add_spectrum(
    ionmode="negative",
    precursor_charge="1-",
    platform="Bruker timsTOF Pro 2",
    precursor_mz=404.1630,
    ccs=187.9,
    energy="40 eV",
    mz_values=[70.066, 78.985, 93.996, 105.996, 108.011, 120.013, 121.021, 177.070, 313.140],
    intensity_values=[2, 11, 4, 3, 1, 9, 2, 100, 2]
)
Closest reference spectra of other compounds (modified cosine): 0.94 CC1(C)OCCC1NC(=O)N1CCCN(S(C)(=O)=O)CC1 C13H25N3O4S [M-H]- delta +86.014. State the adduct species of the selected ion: [M+HCOO]-. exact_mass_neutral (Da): 359.1627. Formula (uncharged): C14H25N5O4S. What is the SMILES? COCCn1cc(CNC(=O)N2CCCN(S(C)(=O)=O)CC2)cn1.
